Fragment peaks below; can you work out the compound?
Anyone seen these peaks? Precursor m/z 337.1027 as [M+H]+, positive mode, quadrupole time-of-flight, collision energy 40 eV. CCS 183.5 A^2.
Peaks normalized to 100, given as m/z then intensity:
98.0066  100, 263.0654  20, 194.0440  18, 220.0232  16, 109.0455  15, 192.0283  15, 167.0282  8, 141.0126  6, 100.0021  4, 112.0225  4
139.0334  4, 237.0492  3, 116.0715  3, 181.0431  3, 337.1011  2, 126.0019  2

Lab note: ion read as [M+H]+, so M = 337.1027 - 1.0073 = 336.0954 Da.
Considering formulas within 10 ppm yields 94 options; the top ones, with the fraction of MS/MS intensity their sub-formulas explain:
C11H12F4N6O2 -1.1 ppm, 100%
C12H16F3N4O2P -2.6 ppm, 93%
C10H16F4N2O6 +2.9 ppm, 95%
C16H17FN2O3S +3.1 ppm, 100%
Coverage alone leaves C16H17FN2O3S and C11H12F4N6O2 tied. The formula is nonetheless C16H17FN2O3S (+3.1 ppm, RDBE 9).
With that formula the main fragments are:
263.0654 C13H12FN2OS+, loss of C3H6O2
237.0492 C11H10FN2OS+, loss of C5H8O2
220.0232 C11H7FNOS+, loss of C5H11NO2
194.0440 C10H9FNS+, loss of C6H9NO3
192.0283 C10H7FNS+, loss of C6H11NO3
116.0715 C5H10NO2+, loss of C11H8FNOS
109.0455 C7H6F+, loss of C9H12N2O3S; fluorobenzyl
Structural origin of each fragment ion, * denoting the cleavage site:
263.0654 *C(C)NC(=O)c1cnc(Cc2ccc(F)cc2)s1
237.0492 *NC(=O)c1cnc(Cc2ccc(F)cc2)s1
220.0232 *C(=O)c1cnc(Cc2ccc(F)cc2)s1
194.0440 *c1cnc(Cc2ccc(F)cc2)s1
Identification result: methyl 3-({2-[(4-fluorophenyl)methyl]-1,3-thiazol-5-yl}formamido)butanoate (C16H17FN2O3S) with SMILES COC(=O)CC(C)NC(=O)c1cnc(Cc2ccc(F)cc2)s1.
Closely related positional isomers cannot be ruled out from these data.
